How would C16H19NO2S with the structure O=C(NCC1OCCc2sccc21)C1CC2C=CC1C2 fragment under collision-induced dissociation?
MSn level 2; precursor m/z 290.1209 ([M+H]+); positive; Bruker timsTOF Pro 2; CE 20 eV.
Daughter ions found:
72.0446 : 304 / 93.0700 : 108 / 121.0652 : 124 / 125.0422 : 63 / 135.0267 : 99 / 152.0531 : 316 / 153.0372 : 428 / 170.0639 : 283 / 206.0633 : 121 / 224.0745 : 999 / 226.0730 : 77 / 290.1216 : 217
